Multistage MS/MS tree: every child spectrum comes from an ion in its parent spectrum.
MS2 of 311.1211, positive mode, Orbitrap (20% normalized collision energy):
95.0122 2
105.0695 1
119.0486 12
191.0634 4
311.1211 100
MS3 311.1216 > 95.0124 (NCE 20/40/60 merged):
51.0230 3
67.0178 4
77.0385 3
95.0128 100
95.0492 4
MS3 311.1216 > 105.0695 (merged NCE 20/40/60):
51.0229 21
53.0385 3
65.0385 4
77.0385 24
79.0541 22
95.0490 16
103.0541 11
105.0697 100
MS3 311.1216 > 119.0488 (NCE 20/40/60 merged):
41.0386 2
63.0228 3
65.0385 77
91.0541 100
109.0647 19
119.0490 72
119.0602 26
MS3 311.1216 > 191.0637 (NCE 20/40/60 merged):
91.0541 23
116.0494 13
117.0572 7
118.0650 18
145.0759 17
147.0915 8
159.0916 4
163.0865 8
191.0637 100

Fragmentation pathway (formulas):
C18H19N2OS+ -(C10H10N2OS)-> C8H9+
C18H19N2OS+ -(C10H12N2S)-> C8H7O+
C18H19N2OS+ -(C8H8O)-> C10H11N2S+
adduct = [M+H]+
formula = C18H18N2OS
smiles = Cc1ccc(C(=O)CSc2nc(C)c(C)c(C)c2C#N)cc1
